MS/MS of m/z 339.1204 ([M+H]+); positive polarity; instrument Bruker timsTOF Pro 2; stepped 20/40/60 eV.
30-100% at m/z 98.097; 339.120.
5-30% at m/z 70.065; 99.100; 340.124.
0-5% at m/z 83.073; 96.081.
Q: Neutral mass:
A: 338.1123
Q: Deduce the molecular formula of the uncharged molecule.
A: C16H22N2O2S2
Q: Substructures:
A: tertiary amine, sulfonamide, benzene ring, piperidine, thiophene
Q: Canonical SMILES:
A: CCN(C1CCN(C)CC1)S(=O)(=O)c1csc2ccccc12
